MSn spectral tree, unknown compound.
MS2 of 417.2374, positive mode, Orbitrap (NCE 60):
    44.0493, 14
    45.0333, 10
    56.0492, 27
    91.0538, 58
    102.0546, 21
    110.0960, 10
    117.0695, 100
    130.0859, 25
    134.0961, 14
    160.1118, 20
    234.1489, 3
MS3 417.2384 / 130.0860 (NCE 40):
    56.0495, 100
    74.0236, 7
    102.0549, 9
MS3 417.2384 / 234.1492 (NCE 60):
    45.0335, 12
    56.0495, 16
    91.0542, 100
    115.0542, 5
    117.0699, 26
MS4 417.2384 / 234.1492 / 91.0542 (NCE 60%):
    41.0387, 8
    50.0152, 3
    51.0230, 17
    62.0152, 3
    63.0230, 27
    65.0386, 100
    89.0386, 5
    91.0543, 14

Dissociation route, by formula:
C23H33N2O5+, minus C17H21NO3 gives C6H12NO2+
C23H33N2O5+, minus C9H13NO3 gives C14H20NO2+, minus C7H13NO2 gives C7H7+
Which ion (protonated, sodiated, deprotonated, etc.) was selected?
[M+H]+
Elemental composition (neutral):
C23H32N2O5
Chemical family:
Amino acids, peptides, and analogues
Which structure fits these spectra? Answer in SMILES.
CCOC(=O)C(CCc1ccccc1)NC(C)C(=O)N1C(C(=O)O)CC2CCCC21
Give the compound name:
Ramipril (Altace)
